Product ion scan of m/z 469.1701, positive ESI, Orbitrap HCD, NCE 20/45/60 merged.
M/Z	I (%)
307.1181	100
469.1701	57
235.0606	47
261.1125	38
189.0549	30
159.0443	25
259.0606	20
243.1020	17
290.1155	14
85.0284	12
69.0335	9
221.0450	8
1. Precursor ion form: [M+H]+
2. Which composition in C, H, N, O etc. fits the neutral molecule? C22H28O11
3. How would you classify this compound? 1-benzopyrans
4. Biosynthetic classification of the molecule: Polyketides > Chromanes
5. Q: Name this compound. Prim-O-glucosylcimifugin
6. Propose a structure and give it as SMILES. COc1c2c(cc3oc(COC4OC(CO)C(O)C(O)C4O)cc(=O)c13)OC(C(C)(C)O)C2
